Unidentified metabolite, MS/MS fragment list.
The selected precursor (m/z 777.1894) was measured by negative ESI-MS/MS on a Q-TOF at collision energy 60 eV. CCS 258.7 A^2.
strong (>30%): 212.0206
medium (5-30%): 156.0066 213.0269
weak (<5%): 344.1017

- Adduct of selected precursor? [2M-H]-
- What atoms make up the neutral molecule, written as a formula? C19H14F3N3O3
- 2D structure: O=C(O)C1CN(Cc2nc(-c3cc(F)c(F)c(F)c3)no2)Cc2ccccc21
